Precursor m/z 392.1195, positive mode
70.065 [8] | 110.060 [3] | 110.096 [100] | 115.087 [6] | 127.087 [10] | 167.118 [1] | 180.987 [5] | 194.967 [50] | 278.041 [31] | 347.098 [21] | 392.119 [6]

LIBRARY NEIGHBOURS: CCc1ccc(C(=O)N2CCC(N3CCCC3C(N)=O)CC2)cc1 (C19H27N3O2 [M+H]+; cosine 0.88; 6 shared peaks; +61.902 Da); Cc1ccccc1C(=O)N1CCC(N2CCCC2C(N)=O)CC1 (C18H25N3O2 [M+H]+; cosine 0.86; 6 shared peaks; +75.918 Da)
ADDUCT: [M+H]+
CANDIDATE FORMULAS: C19H22ClN3O2S (+0.3 ppm), C17H24ClFNO4P (+1.7 ppm), C17H21N5O2S2 (-3.7 ppm); 72 CHNOPSFCl formulas within 5 ppm
FORMULA: C19H22ClN3O2S
FRAGMENTS: 347.098 C18H20ClN2OS+; 278.041 C14H13ClNOS+; 194.967 C9H4ClOS+; 127.087 C6H11N2O+; 115.087 C5H11N2O+; 110.096 C7H12N+; 110.060 C6H8NO+; 70.065 C4H8N+
GROUPS: amide; tertiary amine; benzene ring; piperidine; pyrrolidine; thiophene; aryl chloride
SMILES: NC(=O)C1CCCN1C1CCN(C(=O)c2cc3c(Cl)cccc3s2)CC1
INSTRUMENT: Orbitrap ID-X
COLLISION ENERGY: NCE 30%
